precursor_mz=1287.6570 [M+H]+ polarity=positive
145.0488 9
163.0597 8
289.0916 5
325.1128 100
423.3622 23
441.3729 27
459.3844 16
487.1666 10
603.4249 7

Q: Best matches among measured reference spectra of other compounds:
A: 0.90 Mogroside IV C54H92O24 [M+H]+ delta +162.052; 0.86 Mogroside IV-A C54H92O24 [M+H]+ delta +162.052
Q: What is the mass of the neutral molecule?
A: 1286.6507
Q: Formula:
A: C60H102O29
Q: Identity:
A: Isomogroside V
Q: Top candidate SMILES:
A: C1(O)CC2(C)C(C(C)CCC(OC3OC(COC4OC(CO)C(O)C(O)C4O)C(O)C(O)C3OC3OC(CO)C(O)C(O)C3O)C(C)(C)O)CCC2(C)C2CC=C3C(CCC(OC4OC(CO)C(OC5OC(CO)C(O)C(O)C5O)C(O)C4O)C3(C)C)C12C
Q: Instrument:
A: Orbitrap ID-X
Q: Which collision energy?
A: NCE 15
